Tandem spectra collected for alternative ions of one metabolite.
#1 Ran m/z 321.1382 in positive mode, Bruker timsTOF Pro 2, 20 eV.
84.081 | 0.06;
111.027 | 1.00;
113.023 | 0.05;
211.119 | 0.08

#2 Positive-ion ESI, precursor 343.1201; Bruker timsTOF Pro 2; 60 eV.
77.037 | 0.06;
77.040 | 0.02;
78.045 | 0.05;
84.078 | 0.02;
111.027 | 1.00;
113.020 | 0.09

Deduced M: 320.1309 from 321.1382 as [M+H]+, 320.1309 from 343.1201 as [M+Na]+.
formula	C15H20N4O2S
fragments	from the [M+Na]+ precursor, 111.027 C6H7S+; 78.045 C6H6+
smiles	COC(=O)c1cn(C2CCN(Cc3ccc(C)s3)CC2)nn1
